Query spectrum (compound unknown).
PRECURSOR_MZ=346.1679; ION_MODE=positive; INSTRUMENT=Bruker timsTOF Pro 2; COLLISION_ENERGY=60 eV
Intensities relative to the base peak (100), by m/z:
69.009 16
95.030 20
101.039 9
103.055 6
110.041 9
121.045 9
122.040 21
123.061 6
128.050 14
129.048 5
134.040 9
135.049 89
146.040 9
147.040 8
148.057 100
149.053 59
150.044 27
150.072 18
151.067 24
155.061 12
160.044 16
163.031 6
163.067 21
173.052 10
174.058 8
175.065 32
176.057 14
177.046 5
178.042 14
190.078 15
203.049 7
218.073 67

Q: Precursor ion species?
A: [M+H]+
Q: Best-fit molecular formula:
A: C17H20FN5O2
Q: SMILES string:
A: Cc1cc(NC(=O)NCC(=O)NCC2CC2)nn1-c1cccc(F)c1
